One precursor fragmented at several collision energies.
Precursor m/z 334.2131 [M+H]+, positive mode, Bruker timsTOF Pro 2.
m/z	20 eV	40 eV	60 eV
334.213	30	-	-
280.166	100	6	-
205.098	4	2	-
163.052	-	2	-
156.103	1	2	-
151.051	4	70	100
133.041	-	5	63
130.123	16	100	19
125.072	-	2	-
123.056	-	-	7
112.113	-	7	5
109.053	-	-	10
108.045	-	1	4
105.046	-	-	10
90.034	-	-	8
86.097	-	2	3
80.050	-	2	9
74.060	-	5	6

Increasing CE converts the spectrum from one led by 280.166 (C14H22N3O3+) to one led by 151.051 (C7H7N2O2+).
fragments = 280.166 C14H22N3O3+; 151.051 C7H7N2O2+; 133.041 C7H5N2O+; 130.123 C7H16NO+
formula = C18H27N3O3
smiles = CCCC1CN(C(=O)NCc2ccnc(OCC3CC3)c2)CCO1
